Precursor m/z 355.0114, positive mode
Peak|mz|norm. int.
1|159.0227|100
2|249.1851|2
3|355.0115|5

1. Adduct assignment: [M+H]+
2. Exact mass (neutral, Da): 354.0038
3. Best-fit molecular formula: C14H15BrN2O2S
4. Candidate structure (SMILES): CC(C)(NS(=O)(=O)c1cccnc1)c1ccc(Br)cc1
5. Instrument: Bruker timsTOF Pro 2
6. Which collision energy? 20 eV
7. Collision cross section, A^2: 164.0
